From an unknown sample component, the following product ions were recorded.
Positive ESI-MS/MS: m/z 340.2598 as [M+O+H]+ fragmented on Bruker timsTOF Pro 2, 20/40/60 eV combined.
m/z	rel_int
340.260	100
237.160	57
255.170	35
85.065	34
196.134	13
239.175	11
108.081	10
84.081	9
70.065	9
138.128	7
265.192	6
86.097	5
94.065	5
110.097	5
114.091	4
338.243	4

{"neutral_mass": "323.2573", "precursor_ion": "C18H34N3O3+", "fragments": "237.160 C13H21N2O2+, 196.134 C11H18NO2+, 85.065 C5H9O+", "diagnostic_ions": "84.081 = tetrahydropyridinium (piperidine type)", "formula": "C18H33N3O2", "rdbe": "4", "groups": "amide, tertiary amine, piperidine", "smiles": "CC1CCOC1C(=O)NCC1(N2CCCCC2)CCN(C)CC1", "name": "(2S,3R)-3-methyl-N-({1'-methyl-[1,4'-bipiperidin]-4'-yl}methyl)oxolane-2-carboxamide"}
